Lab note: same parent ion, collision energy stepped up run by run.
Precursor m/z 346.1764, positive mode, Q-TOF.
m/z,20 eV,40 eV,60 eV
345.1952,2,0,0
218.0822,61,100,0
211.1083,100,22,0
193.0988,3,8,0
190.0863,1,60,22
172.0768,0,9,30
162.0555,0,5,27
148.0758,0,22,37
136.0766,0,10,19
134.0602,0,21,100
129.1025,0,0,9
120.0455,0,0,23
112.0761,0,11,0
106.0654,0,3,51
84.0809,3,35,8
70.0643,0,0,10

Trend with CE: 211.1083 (C10H15N2O3+) dominant early, 134.0602 (C8H8NO+) dominant late.
adduct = [M+H]+
formula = C18H23N3O4
smiles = O=C(CCC(=O)N1CCOc2ccccc21)NC1CCCCNC1=O
name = 4-(3,4-dihydro-2H-1,4-benzoxazin-4-yl)-4-oxo-N-(2-oxoazepan-3-yl)butanamide
